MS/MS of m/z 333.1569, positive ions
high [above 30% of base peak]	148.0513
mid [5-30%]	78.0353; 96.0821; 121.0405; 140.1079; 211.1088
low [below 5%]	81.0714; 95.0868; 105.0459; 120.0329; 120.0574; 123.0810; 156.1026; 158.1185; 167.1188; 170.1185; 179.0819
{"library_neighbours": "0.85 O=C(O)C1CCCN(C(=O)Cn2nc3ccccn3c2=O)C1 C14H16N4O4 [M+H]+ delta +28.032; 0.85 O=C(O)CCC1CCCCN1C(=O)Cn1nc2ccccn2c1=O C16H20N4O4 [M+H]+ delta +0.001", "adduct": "[M+H]+", "formula": "C16H20N4O4", "fragments": "158.1185 C8H16NO2+, 148.0513 C7H6N3O+, 140.1079 C8H14NO+, 96.0821 C6H10N+, 78.0353 C5H4N+", "smiles": "O=C(O)CCC1CCCN(C(=O)Cn2nc3ccccn3c2=O)C1", "name": "3-[1-(2-{3-oxo-2H,3H-[1,2,4]triazolo[4,3-a]pyridin-2-yl}acetyl)piperidin-3-yl]propanoic acid", "instrument": "Bruker timsTOF Pro 2", "collision_energy": "40 eV"}
